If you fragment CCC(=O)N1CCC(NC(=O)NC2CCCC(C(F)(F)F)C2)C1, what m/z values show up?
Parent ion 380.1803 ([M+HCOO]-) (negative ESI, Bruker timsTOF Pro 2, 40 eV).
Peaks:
[(86.0609, 196)(C4H8NO-) (111.0578, 144) (113.0728, 86)(C5H9N2O-) (124.0563, 230)(C7H7FN-) (126.0720, 66)(C7H9FN-) (139.0880, 257)(C7H11N2O-) (141.1031, 999)(C7H13N2O-) (167.0813, 67)(C6H10F3N2-) (184.1081, 236)(C8H14N3O2-) (278.1486, 256)(C12H19F3N3O-) (314.1671, 122)(C15H22F2N3O2-) (334.1753, 550)(C15H23F3N3O2-)]
